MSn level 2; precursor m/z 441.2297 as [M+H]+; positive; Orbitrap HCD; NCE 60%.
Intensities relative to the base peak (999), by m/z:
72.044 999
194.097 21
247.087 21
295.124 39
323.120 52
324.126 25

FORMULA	C27H28N4O2
SMILES	CN(C)Cc1cccc(N=C(c2ccccc2)c2c(O)[nH]c3cc(C(=O)N(C)C)ccc23)c1
